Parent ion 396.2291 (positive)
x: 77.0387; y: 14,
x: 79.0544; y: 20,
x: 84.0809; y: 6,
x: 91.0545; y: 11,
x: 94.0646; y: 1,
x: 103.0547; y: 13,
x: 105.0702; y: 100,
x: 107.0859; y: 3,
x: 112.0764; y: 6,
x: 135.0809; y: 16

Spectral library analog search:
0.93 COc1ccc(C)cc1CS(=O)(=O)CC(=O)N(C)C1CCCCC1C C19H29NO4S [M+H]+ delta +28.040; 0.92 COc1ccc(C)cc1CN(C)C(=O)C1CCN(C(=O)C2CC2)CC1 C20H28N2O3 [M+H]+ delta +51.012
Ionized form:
[M+H]+
Monoisotopic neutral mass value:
395.2209
Formula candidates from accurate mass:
C10H28F3N9O4 (+0.5 ppm), C14H31FN7O3P (+2.1 ppm), C23H29N3O3 (+2.4 ppm); 53 CHNOPSFCl formulas within 10 ppm
What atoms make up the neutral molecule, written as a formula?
C23H29N3O3
Can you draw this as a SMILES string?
COc1cc(C)ccc1CNC(=O)N1CCC(C(=O)NCc2ccccc2)CC1
Instrument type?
Bruker timsTOF Pro 2
CE:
60 eV
Collision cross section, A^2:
197.0
